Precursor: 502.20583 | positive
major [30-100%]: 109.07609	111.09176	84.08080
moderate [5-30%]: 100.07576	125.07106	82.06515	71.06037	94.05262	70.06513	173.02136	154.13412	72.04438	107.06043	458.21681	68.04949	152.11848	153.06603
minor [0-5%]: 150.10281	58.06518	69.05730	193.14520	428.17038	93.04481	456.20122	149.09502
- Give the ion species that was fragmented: [M+H]+
- State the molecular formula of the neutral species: C25H26F3N5O3
- Chemical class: Anilides
- Give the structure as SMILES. CN(C)c1nc(Cc2ccc(NC(=O)c3ccc(C(F)(F)F)cc3)cc2)nc(N(C)C)c1CC(=O)O
- Which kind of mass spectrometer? Orbitrap ID-X
- Collision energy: 60% (normalized)
